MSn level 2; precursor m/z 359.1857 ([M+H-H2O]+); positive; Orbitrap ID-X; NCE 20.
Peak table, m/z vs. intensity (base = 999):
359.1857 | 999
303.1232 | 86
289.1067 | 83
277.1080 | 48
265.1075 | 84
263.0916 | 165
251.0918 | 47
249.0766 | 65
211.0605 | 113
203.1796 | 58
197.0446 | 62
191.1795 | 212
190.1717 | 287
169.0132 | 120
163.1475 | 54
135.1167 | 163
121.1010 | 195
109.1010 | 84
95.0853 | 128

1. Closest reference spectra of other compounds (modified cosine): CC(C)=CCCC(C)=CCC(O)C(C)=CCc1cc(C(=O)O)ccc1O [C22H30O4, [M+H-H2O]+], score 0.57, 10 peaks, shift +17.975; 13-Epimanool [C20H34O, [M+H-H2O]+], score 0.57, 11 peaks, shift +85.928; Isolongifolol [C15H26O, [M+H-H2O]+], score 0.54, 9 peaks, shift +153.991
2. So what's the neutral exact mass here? 376.1886
3. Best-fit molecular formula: C21H28O6
4. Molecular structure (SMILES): CC1(C)C(O)CCC2(C)C3Cc4c(oc(C(=O)O)cc4=O)OC3(C)CCC12
